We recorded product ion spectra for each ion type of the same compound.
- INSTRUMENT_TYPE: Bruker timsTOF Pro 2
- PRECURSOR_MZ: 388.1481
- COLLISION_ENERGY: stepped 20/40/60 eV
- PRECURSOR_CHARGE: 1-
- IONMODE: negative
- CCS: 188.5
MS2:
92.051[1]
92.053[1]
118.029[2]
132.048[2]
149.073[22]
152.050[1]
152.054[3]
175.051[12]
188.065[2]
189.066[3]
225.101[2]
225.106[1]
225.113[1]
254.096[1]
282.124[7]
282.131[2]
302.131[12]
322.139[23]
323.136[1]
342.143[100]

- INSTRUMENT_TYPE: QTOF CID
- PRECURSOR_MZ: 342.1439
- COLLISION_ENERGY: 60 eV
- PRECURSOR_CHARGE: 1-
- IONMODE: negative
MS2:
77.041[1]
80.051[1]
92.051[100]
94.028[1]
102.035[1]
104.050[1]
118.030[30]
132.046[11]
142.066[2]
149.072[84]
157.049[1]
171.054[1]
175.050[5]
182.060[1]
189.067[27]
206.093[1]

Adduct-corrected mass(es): 343.1499 from 388.1481 as [M+HCOO]-; 343.1512 from 342.1439 as [M-H]-.
Formula	C16H20F3N3O2
Fragments	from the [M+HCOO]- precursor, 342.143 C16H19F3N3O2-, 302.131 C16H17FN3O2-, 282.124 C16H16N3O2-, 189.066 C10H9N2O2-, 175.051 C9H7N2O2-
Smiles	CNC(=O)c1cccc(NC(=O)CN2CCCC(C(F)(F)F)C2)c1
